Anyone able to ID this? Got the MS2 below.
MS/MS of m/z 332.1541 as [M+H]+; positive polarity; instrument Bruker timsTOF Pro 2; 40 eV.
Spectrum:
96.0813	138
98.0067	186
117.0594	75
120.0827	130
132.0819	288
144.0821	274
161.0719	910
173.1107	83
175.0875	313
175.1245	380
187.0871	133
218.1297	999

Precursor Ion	C16H22N5OS+
Formula	C16H21N5OS
Rdbe	9
Smiles	CN1CCC(CNC(=O)NCc2cscn2)C1c1cccnc1
